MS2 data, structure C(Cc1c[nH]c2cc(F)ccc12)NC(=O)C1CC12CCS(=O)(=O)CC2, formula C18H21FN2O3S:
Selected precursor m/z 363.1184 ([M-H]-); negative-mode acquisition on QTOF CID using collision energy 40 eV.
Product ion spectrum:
```text
63.9622:0.22 <O2S->
122.0628:0.05
123.0285:0.05
138.0921:0.17 <C8H12NO->
146.0450:0.08
149.0746:0.06
177.0825:0.46 <C10H10FN2->
202.0544:1.00 <C8H12NO3S->
219.0920:0.09 <C15H11N2->
271.1217:0.07
297.1402:0.60 <C18H18FN2O->
299.1573:0.44 <C18H20FN2O->
363.1177:0.07 <C18H20FN2O3S->
```
